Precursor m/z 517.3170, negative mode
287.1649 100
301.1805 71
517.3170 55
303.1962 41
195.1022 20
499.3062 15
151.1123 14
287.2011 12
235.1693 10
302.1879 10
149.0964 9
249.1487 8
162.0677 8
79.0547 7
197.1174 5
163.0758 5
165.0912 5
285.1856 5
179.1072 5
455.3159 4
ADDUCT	[M-H]-
FORMULA	C30H46O7
FRAGMENTS	499.3062 C30H43O6-, 303.1962 C19H27O3-, 301.1805 C19H25O3-, 287.1649 C18H23O3-, 195.1022 C11H15O3-
NEUTRAL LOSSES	H2O (water) to 499.3062
CLASS	Prenol lipids
SMILES	CC(CC(=O)CC(C)C1CC(O)C2(C)C3=C(C(=O)CC12C)C1(C)CCC(O)C(C)(C)C1CC3O)C(=O)O
NAME	Ganoderic Acid C2
INSTRUMENT	Orbitrap ID-X, MSn scans merged into one pseudo-MS2
COLLISION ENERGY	merged NCE 20/40/45/60
